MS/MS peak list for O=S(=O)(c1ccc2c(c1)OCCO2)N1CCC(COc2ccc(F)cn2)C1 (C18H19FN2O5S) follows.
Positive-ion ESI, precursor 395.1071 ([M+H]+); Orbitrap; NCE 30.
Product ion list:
strong (>30%): 199.0058 [C8H7O4S+] 228.0325 [C9H10NO4S+] 282.0797 [C13H16NO4S+]
medium (5-30%): 74.0963 [C4H12N+] 82.0649 [C5H8N+] 163.0502 179.0979 [C10H12FN2+] 395.1068 [C18H20FN2O5S+]
weak (<5%): 151.0389 178.0862 189.1022 190.0866 259.0558
